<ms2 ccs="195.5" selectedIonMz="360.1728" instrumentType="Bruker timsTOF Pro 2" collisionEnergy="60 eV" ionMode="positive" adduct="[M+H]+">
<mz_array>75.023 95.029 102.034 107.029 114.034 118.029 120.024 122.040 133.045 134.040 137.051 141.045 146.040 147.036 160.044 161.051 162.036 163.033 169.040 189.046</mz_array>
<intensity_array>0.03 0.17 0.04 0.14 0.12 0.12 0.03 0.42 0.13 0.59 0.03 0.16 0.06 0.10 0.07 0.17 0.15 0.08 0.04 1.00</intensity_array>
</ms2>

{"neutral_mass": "359.1645", "precursor_ion": "C19H23FN3O3+", "fragments": "189.046 C10H6FN2O+; 161.051 C9H6FN2+; 95.029 C6H4F+", "formula": "C19H22FN3O3", "smiles": "O=C(COC(=O)c1cnn(-c2ccccc2F)c1)NC1CCCCCC1"}
